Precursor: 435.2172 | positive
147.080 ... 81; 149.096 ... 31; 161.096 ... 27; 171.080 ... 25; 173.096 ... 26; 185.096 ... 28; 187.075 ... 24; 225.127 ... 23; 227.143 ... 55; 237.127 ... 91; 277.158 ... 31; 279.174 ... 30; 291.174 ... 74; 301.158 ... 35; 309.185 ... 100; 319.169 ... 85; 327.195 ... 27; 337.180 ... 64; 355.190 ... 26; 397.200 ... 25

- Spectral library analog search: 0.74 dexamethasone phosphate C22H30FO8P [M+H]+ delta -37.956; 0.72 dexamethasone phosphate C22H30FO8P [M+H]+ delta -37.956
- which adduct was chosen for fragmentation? [M+H]+
- Which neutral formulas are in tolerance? C18H32F2N6S2 (+0.3 ppm), C24H31FO6 (-1.3 ppm), C23H26F4N4 (+1.3 ppm), C12H34N8O5S2 (+1.3 ppm), C17H37ClFN2O5P (-3.1 ppm); 73 CHNOPSFCl formulas within 5 ppm
- What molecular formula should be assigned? C24H31FO6
- Compound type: Lipids and lipid-like molecules > Steroids and steroid derivatives > Pregnane steroids
- Substructures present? ester, ketone, alcohol, steroid-type tetracycle
- Translate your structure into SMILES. CC(=O)OCC(=O)C1(O)C(C)CC2C3CCC4=CC(=O)C=CC4(C)C3(F)C(O)CC21C
- Putative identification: Dexamethasone acetate
- Instrument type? Orbitrap ID-X
- Which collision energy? NCE 20
